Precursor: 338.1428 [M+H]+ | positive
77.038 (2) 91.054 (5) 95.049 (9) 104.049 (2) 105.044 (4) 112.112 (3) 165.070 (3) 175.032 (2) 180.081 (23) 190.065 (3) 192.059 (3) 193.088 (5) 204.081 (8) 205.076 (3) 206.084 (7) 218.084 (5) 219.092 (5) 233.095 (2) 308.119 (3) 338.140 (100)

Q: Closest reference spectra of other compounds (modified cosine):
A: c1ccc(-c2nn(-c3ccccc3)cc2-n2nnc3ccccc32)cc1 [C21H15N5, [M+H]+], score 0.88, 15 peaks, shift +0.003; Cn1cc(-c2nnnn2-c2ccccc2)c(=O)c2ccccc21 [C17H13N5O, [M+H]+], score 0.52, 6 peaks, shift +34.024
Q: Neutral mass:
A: 337.1361
Q: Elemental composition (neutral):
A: C18H19N5S
Q: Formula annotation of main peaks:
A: 180.081 C13H10N+
Q: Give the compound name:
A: 2-[1-(5-cyclopropyl-1,3,4-thiadiazol-2-yl)piperidin-4-yl]-1,8-naphthyridine
Q: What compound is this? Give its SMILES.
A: c12ncccc1ccc(C1CCN(c3nnc(C4CC4)s3)CC1)n2
Q: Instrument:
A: Orbitrap ID-X
Q: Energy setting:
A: merged NCE 20/60
